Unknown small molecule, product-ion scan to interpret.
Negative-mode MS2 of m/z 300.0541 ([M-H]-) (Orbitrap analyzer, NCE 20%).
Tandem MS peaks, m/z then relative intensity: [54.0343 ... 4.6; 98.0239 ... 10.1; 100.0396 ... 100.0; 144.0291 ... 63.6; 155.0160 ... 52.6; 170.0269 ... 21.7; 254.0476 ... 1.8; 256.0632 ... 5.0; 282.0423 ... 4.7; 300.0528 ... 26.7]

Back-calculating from [M-H]-, 300.0541 + 1.0073 yields a neutral mass of 301.0614 Da.
Taking C12H15NO6S from the 21 candidates at 5 ppm (-2.1 ppm error, RDBE 6).
Sub-formulas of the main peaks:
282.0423 C12H12NO5S-, loss of water (H2O)
256.0632 C11H14NO4S-, loss of carbon dioxide (CO2)
170.0269 C7H8NO2S-, loss of C5H6O4
155.0160 C7H7O2S-, loss of C5H7NO4
144.0291 C5H6NO4-, loss of C7H8O2S
100.0396 C4H6NO2-, loss of C8H8O4S
98.0239 C4H4NO2-, loss of C8H10O4S
Which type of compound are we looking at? Carboxylic acids and derivatives / Amino acids, peptides, and analogues
Candidate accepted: Cc1ccc(S(=O)(=O)NC(CCC(=O)O)C(=O)O)cc1, C12H15NO6S.
